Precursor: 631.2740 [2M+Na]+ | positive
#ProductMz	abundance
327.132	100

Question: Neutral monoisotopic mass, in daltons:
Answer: 304.1423
Question: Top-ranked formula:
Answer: C16H20N2O4
Question: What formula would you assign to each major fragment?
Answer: 327.132 C16H20N2NaO4+
Question: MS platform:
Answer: Bruker timsTOF Pro 2
Question: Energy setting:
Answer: 40 eV
Question: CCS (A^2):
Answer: 249.6
